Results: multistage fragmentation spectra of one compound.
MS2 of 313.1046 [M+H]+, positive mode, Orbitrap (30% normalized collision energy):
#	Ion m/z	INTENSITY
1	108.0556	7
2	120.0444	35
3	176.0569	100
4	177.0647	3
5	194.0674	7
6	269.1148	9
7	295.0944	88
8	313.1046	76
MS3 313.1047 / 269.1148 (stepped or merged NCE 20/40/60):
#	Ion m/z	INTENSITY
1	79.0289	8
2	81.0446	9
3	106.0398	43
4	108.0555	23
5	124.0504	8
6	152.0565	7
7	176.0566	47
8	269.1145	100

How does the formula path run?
C14H13N6O3+, minus CO2 gives C13H13N6O+
Molecular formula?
C14H12N6O3
What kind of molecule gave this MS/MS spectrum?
Organoheterocyclic compounds / Pteridines and derivatives
Annotated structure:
Nc1nc(=O)c2nc(CNc3ccc(C(=O)O)cc3)cnc2[nH]1
